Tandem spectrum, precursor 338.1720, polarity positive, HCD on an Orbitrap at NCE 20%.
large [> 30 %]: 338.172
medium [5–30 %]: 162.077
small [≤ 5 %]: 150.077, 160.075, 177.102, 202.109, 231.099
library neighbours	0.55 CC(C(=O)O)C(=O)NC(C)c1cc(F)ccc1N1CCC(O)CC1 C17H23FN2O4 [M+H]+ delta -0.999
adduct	[M+H]+
formula	C17H19N7O
fragments	162.077 C7H8N5+
smiles	Cc1nnc2ccc(N3CC(Cn4nc5c(cc4=O)CCC5)C3)nn12
